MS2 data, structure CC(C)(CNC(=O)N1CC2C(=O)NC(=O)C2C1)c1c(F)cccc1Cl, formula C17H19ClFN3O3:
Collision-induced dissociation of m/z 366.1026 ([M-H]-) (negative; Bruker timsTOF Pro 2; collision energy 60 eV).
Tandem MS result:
strong (>30%): 139.0512 [C6H7N2O2-]
medium (5-30%): 97.0154 110.0235 [C5H4NO2-]
weak (<5%): 96.0077 [C4H2NO2-] 98.0264 110.0263
Ion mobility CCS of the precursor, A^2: 175.3
